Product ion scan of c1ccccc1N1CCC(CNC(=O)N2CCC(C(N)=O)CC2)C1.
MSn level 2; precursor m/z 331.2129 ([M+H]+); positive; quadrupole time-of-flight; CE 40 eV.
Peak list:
strong (>30%): 158.0973 [C11H12N+] 203.1187 [C12H15N2O+]
medium (5-30%): 84.0809 [C5H10N+] 106.0653 [C7H8N+] 112.0761 [C6H10NO+] 129.1029 [C6H13N2O+] 160.1127 [C11H14N+]
weak (<5%): 110.0606 [C6H8NO+] 132.0814 [C9H10N+] 145.0890 [C10H11N+]
